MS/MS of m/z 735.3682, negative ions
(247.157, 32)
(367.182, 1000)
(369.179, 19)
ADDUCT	[2M-H]-
FORMULA	C17H28N4O3S
FRAGMENTS	247.157 C13H19N4O-
SMILES	C1CN(S(=O)(=O)CCCC)CCC1C(=O)Nc1c2c(nn1C)CCC2
INSTRUMENT	Bruker timsTOF Pro 2
COLLISION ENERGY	40 eV
CCS	267.6
